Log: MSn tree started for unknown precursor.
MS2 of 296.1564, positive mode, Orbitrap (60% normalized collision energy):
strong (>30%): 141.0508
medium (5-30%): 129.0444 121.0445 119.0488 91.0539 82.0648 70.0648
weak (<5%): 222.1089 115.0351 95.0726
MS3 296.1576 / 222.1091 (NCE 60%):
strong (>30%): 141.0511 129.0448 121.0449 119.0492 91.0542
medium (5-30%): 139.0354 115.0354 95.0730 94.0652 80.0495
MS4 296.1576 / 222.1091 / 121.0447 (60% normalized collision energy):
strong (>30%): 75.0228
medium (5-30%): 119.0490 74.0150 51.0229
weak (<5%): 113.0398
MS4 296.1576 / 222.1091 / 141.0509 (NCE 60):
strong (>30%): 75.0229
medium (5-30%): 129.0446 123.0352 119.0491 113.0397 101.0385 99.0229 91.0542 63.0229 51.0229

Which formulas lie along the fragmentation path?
C15H20F2N3O+, minus C2H6N2O gives C13H14F2N+, minus C5H8FN gives C8H6F+
C15H20F2N3O+, minus C2H6N2O gives C13H14F2N+, minus C5H7N gives C8H7F2+
What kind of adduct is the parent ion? [M+H]+. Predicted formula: C15H19F2N3O. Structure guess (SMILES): CN1C(=O)NC2CN(CCc3ccc(F)c(F)c3)CCC21.
